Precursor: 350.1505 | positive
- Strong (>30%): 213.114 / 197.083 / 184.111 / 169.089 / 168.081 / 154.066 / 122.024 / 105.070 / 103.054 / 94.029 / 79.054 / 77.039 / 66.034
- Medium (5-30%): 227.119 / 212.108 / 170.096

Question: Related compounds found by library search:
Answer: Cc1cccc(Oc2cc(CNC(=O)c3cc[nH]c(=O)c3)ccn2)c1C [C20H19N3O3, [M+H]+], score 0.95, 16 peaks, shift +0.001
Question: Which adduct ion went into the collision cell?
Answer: [M+H]+
Question: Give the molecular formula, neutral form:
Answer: C20H19N3O3
Question: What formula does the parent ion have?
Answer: C20H20N3O3+
Question: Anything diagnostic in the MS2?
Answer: 77.039 = phenyl
Question: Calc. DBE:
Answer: 13
Question: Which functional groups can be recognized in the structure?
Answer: amide, benzene ring, pyridine
Question: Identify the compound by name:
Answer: N-{[2-(3,4-dimethylphenoxy)pyridin-4-yl]methyl}-2-oxo-1,2-dihydropyridine-4-carboxamide
Question: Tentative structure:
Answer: Cc1ccc(Oc2cc(CNC(=O)c3cc[nH]c(=O)c3)ccn2)cc1C
Question: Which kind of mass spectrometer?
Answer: Bruker timsTOF Pro 2
Question: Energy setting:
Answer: 60 eV
Question: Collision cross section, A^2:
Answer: 183.8
